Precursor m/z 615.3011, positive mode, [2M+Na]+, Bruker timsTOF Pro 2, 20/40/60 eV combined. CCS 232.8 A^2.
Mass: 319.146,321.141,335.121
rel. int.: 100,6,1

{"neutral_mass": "296.1558", "formula": "C15H24N2O2S"}
